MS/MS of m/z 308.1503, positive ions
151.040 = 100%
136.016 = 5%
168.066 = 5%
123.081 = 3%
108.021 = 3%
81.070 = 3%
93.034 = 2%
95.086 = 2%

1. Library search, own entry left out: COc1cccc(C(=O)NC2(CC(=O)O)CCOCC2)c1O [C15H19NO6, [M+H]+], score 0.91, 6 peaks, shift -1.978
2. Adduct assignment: [M+H]+
3. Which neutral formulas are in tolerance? C16H21NO5 (+3.4 ppm), C10H22N5O4P (+6.8 ppm), C11H19F2N5O3 (-8.4 ppm); 23 CHNOPSFCl formulas within 10 ppm
4. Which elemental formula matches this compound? C16H21NO5
5. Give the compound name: 2-[1-(2-hydroxy-3-methoxybenzamido)cyclohexyl]acetic acid
6. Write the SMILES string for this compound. COc1cccc(C(=O)NC2(CC(=O)O)CCCCC2)c1O
7. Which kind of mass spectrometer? Bruker timsTOF Pro 2
8. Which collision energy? 40 eV
9. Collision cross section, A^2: 169.1
